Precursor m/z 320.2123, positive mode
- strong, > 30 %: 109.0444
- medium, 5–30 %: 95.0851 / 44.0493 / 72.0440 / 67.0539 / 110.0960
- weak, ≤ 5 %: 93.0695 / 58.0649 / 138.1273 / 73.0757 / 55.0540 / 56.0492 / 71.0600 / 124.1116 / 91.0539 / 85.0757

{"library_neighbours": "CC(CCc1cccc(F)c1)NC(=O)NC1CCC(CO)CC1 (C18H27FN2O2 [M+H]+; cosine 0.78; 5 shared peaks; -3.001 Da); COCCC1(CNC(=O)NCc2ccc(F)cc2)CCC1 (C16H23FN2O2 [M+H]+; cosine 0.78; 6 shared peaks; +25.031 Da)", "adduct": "[M+H]+", "formula": "C18H26FN3O", "fragments": "110.0960 C7H12N+, 109.0444 C7H6F+, 95.0851 C7H11+, 93.0695 C7H9+, 72.0440 C3H6NO+, 67.0539 C5H7+, 58.0649 C3H8N+, 44.0493 C2H6N+", "smiles": "O=C(CN1CCNCC12CCCCC2)NCc1ccc(F)cc1", "instrument": "Orbitrap ID-X", "collision_energy": "NCE 60"}
